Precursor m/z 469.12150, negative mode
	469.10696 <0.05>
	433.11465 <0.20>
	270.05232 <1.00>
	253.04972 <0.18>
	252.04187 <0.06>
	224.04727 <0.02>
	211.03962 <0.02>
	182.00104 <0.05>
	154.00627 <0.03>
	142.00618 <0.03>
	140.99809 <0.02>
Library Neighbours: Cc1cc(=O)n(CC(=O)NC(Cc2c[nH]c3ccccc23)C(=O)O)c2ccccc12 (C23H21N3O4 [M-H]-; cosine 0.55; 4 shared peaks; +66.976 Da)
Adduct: [M+Cl]-
Candidate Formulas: C21H24ClFN4O3 (0.0 ppm), C11H27FN8O5S2 (-2.0 ppm), C20H28ClFO7 (+3.1 ppm), C13H31ClN6O4S2 (-3.6 ppm); 111 CHNOPSFCl formulas within 5 ppm
Formula: C21H24ClFN4O3
Fragments: 253.04972 C10H10ClN4O2-; 154.00627 C7H5ClNO-
Rdbe: 11
Class: Benzene and substituted derivatives / N-phenylureas
Smiles: CC1CN(Cc2ccc(F)cc2)CCN1C(=O)COc1ccc(Cl)cc1NC(N)=O
Instrument: Orbitrap ID-X, MSn scans merged into one pseudo-MS2
Collision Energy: merged NCE 20/30/40/60
